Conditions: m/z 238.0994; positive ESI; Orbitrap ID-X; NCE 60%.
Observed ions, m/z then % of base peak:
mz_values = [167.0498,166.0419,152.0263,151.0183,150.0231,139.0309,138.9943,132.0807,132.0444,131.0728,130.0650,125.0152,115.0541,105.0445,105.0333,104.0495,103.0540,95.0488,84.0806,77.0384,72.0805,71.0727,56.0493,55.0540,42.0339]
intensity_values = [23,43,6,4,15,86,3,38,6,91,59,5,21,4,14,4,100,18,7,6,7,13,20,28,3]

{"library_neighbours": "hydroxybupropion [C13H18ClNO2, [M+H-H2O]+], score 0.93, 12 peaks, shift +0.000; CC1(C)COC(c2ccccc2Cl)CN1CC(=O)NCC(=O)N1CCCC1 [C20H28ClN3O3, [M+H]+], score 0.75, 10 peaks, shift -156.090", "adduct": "[M+H-H2O]+", "neutral_mass": "255.1026", "candidate_formulas": "C13H18ClNO2 (+0.3 ppm), C11H14FN3O3 (+3.0 ppm), C8H19Cl2N5 (+3.7 ppm), C10H19ClFNO3 (-4.2 ppm); 10 CHNOPSFCl formulas within 5 ppm", "formula": "C13H18ClNO2", "fragments": "166.0419 C9H9ClN+, 139.0309 C8H8Cl+, 131.0728 C9H9N+, 130.0650 C9H8N+, 103.0540 C8H7+", "class": "Organoheterocyclic compounds / Oxazinanes", "smiles": "CC1NC(C)(C)COC1(O)c1cccc(Cl)c1", "name": "Radafaxine"}
